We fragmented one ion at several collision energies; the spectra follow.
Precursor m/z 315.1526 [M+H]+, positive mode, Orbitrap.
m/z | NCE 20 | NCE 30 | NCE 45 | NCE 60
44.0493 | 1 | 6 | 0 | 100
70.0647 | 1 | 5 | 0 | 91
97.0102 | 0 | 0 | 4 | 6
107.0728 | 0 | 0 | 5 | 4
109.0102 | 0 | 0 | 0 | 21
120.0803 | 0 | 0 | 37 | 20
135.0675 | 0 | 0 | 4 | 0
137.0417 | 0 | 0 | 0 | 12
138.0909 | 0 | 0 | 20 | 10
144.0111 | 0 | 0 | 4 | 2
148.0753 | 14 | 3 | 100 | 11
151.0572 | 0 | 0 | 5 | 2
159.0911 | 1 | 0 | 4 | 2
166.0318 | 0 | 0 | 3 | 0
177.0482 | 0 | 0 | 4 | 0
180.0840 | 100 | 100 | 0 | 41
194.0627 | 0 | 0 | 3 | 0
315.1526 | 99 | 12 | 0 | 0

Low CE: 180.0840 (C10H14NS+) most intense. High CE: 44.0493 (C2H6N+) most intense.
Base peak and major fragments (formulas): 180.0840 C10H14NS+, 148.0753 C9H10NO+, 137.0417 C8H9S+, 120.0803 C8H10N+, 109.0102 C6H5S+, 70.0647 C4H8N+, 44.0493 C2H6N+. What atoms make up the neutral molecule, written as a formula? C18H22N2OS. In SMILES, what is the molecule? Cc1ccccc1NC(=O)CN1CCC(c2cccs2)CC1.
